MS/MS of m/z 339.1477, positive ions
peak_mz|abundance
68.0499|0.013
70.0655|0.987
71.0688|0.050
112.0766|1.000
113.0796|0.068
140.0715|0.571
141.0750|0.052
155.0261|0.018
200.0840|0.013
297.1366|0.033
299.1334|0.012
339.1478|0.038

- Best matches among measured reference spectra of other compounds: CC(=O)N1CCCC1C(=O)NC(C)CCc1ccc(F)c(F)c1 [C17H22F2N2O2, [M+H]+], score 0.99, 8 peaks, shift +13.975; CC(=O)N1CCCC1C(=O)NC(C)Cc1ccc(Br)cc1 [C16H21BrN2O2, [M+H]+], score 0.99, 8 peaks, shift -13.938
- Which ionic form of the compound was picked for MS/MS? [M+H]+
- Possible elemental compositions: C14H24ClFN2O4 (-1.3 ppm), C17H23ClN2O3 (+2.1 ppm), C20H19FN2O2 (-7.8 ppm); 55 CHNOPSFCl formulas within 10 ppm
- Chemical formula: C17H23ClN2O3
- Assigned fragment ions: 297.1366 C15H22ClN2O2+, 140.0715 C7H10NO2+, 112.0766 C6H10NO+, 70.0655 C4H8N+
- Which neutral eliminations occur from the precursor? C2H2O (ketene) to 297.1366
- Which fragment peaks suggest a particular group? 70.0655 = pyrrolinium (proline/pyrrolidine immonium)
- Assigned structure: CCOc1ccc(Cl)cc1CCNC(=O)C1CCCN1C(C)=O
- MS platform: Bruker timsTOF Pro 2
- Collision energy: 20/40/60 eV combined
- Collision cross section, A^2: 174.0
